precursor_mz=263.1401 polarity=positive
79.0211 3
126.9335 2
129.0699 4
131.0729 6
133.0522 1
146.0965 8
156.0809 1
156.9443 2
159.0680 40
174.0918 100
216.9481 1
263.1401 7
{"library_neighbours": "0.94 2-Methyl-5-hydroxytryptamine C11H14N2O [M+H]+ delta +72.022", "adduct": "[M+H]+", "formula": "C14H18N2O3", "fragments": "174.0918 C11H12NO+; 159.0680 C10H9NO+; 146.0965 C10H12N+; 131.0729 C9H9N+; 129.0699 C10H9+", "class": "Tryptamines and derivatives", "smiles": "O(C)CC(=O)NCCc1c(C)[nH]c2ccc(O)cc12", "name": "SPR inhibitor 3", "instrument": "Orbitrap ID-X", "collision_energy": "NCE 15/20/60 merged"}
